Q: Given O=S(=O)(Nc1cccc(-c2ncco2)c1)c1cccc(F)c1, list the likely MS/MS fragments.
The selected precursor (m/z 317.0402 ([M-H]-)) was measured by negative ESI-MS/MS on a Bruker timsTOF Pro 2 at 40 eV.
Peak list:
m/z,RelativeIntensity [%],label
95.029,15.1,
111.024,9.2,
117.045,17.6,
130.053,8.0,
131.061,18.2,C8H7N2-
158.048,12.9,C9H6N2O-
158.992,17.8,C6H4FO2S-
159.056,75.3,C9H7N2O-
209.051,11.9,
211.068,53.1,
223.066,5.6,
224.075,5.5,
225.083,11.3,
253.078,17.9,
275.029,100.0,
317.039,17.0,C15H10FN2O3S-
CCS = 180.3
